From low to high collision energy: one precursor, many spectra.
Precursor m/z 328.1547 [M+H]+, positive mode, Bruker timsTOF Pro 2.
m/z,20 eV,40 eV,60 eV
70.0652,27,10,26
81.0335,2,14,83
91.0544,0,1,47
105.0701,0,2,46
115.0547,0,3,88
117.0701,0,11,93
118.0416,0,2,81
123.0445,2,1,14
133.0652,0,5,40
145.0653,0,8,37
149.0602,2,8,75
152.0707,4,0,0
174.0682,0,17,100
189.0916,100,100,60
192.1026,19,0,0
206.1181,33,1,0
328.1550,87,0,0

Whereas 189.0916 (C12H13O2+) is the most intense fragment under gentle conditions, 174.0682 (C11H10O2+) prevails under harsh ones.
What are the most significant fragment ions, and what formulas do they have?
206.1181 C12H16NO2+, 192.1026 C11H14NO2+, 189.0916 C12H13O2+, 174.0682 C11H10O2+, 149.0602 C9H9O2+, 145.0653 C10H9O+, 133.0652 C9H9O+, 123.0445 C7H7O2+
What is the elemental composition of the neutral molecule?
C19H21NO4
Identify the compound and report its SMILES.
O=C(CCc1ccco1)N1CCCC1c1ccc2c(c1)OCCO2
